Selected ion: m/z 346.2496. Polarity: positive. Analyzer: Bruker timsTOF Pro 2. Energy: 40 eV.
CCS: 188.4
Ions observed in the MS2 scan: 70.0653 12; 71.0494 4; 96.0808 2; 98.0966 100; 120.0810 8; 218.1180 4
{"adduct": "[M+H]+", "formula": "C20H31N3O2", "smiles": "CN(CC(NC(=O)C1CCCO1)c1ccccc1)C1CCN(C)CC1"}
